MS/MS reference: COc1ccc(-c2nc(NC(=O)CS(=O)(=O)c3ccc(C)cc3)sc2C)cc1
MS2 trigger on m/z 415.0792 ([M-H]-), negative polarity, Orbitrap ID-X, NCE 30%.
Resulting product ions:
strong (>30%): 169.0328 [C8H9O2S-]
medium (5-30%): 63.9624 [O2S-] 195.0122 [C9H7O3S-]
